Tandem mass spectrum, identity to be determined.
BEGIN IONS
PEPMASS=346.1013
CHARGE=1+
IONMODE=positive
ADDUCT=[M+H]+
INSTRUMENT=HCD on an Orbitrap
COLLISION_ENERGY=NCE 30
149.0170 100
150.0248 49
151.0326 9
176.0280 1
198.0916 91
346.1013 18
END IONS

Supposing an [M+H]+ ion, M works out to 346.1013 - 1.0073 = 345.0940 Da.
45 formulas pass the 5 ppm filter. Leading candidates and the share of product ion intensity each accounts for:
C12H17ClFN7S +0.4 ppm, 100%
C20H15N3OS +1.3 ppm, 100%
C17H16FN3O2S -2.0 ppm, 100%
C10H13F2N9OS +2.4 ppm, 100%
Coverage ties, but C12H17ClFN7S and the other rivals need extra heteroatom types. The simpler C20H15N3OS is right (+1.3 ppm; RDBE 15).
Consistent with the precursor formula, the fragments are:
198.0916 C13H12NO+, loss of C7H4N2S
151.0326 C7H7N2S+, loss of C13H9NO
150.0248 C7H6N2S+, loss of C13H10NO
149.0170 C7H5N2S+, loss of C13H11NO
Annotation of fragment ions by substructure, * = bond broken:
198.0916 *N=Cc1cccc(Oc2ccccc2)c1
151.0326 *Nc1nc2ccccc2s1
150.0248 *Nc1nc2ccccc2s1
149.0170 *Nc1nc2ccccc2s1
The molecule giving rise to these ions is C(=NNc1nc2ccccc2s1)c1cccc(Oc2ccccc2)c1 (C20H15N3OS).
